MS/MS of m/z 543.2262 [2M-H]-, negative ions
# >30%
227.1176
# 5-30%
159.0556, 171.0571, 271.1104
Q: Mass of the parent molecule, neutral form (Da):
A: 272.1161
Q: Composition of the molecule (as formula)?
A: C15H16N2O3
Q: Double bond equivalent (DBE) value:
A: 9
Q: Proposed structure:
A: O=C(O)C1CCCN(C(=O)c2ccc3[nH]ccc3c2)C1
Q: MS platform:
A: Bruker timsTOF Pro 2
Q: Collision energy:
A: 60 eV
Q: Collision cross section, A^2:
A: 223.2
